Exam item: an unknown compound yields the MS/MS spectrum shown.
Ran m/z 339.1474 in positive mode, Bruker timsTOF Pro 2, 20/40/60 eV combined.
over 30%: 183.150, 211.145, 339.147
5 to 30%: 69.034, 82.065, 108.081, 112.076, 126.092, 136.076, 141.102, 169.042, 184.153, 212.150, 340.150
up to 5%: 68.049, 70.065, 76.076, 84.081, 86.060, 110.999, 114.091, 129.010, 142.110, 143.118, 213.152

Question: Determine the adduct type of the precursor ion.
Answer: [M+H]+
Question: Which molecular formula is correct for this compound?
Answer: C17H23ClN2O3
Question: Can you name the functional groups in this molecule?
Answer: amide, tertiary amine, benzene ring, morpholine, pyrrolidine, aryl chloride
Question: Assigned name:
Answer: 1-[(4aS,7aR)-4-methyl-octahydropyrrolo[3,4-b][1,4]oxazin-6-yl]-2-(4-chlorophenoxy)-2-methylpropan-1-one
Question: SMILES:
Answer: CN1CCOC2CN(C(=O)C(C)(C)Oc3ccc(Cl)cc3)CC21
